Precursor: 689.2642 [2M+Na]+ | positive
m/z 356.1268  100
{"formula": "C18H20FNO4", "fragments": "356.1268 C18H20FNNaO4+", "instrument": "Bruker timsTOF Pro 2", "collision_energy": "60 eV", "ccs": "236.7"}
